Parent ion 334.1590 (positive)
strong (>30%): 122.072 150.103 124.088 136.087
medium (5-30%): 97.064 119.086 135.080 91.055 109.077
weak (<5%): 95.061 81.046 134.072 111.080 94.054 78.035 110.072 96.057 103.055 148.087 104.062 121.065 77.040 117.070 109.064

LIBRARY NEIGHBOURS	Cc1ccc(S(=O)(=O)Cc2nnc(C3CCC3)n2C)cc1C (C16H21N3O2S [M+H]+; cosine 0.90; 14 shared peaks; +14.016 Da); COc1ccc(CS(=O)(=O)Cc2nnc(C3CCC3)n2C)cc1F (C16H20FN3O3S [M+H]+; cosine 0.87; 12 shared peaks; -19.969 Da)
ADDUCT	[M+H]+
FORMULA	C17H23N3O2S
FRAGMENTS	150.103 C8H12N3+, 136.087 C7H10N3+, 124.088 C6H10N3+, 122.072 C6H8N3+, 119.086 C9H11+
RDBE	8
GROUPS	sulfone; benzene ring
SMILES	O=S(=O)(Cc1cc(C)ccc1C)Cc1nnc(C2CCC2)n1C
INSTRUMENT	Bruker timsTOF Pro 2
COLLISION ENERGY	60 eV
CCS	181.1
